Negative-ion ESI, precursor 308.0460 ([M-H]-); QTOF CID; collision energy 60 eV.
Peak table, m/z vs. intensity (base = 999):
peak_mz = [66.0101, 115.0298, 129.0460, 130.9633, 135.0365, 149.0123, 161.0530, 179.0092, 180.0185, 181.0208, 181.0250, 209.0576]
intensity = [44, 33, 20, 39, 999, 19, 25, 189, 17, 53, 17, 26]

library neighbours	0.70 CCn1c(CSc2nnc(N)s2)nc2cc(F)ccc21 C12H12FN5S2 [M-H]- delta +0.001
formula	C12H12FN5S2
fragments	179.0092 C8H4FN2S-, 135.0365 C7H4FN2-, 130.9633 C2HN3S2-
smiles	CCn1c(CSc2nnc(N)s2)nc2c(F)cccc21
